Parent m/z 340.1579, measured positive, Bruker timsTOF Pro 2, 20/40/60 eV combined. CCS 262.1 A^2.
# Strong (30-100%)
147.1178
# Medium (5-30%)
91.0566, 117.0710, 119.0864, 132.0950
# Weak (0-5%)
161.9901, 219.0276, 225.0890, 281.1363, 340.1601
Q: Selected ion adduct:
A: [M+H]+
Q: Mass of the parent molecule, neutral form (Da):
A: 339.1504
Q: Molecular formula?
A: C17H25NO4S
Q: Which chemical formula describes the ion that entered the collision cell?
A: C17H26NO4S+
Q: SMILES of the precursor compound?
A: C(=O)(CN1CCS(=O)(=O)CC1)OCc1ccc(C(C)(C)C)cc1
